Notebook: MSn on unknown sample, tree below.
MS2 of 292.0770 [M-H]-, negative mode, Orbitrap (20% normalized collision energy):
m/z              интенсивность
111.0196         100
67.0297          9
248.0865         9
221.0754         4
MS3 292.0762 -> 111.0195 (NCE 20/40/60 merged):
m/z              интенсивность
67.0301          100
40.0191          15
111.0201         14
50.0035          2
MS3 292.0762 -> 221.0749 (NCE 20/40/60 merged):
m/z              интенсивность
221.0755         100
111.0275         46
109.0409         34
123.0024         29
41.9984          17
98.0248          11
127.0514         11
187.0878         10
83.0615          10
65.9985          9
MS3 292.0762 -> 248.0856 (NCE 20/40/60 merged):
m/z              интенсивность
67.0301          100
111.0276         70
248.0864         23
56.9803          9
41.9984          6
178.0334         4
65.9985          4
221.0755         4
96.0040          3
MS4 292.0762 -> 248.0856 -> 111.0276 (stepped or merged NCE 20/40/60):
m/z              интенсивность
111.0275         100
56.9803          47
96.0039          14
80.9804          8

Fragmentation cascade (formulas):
C13H14N3O3S- -(C9H11NOS)-> C4H3N2O2-
C13H14N3O3S- -(CO2)-> C12H14N3OS- -(C6H7N3O)-> C6H7S-
{"formula": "C13H15N3O3S", "name": "1-{2-[(5-ethylthiophen-2-yl)formamido]ethyl}-1H-imidazole-4-carboxylic acid", "smiles": "CCc1ccc(C(=O)NCCn2cnc(C(=O)O)c2)s1"}
